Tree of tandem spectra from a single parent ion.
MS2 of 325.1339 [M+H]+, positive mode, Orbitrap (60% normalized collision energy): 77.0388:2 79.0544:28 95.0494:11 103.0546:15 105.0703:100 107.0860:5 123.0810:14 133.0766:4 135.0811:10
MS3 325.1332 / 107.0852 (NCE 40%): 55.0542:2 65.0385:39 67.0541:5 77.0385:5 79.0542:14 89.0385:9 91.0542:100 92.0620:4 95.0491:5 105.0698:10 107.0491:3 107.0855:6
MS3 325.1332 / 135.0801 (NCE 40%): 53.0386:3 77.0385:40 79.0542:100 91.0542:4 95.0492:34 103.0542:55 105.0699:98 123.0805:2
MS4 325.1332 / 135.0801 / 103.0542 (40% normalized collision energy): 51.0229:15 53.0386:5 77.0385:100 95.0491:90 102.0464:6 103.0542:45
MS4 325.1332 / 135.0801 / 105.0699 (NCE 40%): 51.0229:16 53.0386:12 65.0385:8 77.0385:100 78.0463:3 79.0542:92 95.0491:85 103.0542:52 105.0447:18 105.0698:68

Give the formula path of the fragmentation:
C14H21N4O3S+, minus C6H10N4O3S gives C8H11+
C14H21N4O3S+, minus C5H10N4O2S gives C9H11O+, minus CH4O gives C8H7+
C14H21N4O3S+, minus C5H10N4O2S gives C9H11O+, minus CH2O gives C8H9+
1. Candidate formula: C14H20N4O3S
2. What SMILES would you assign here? COc1ccc(C)cc1Cn1nnc(C(C)(C)S(C)(=O)=O)n1
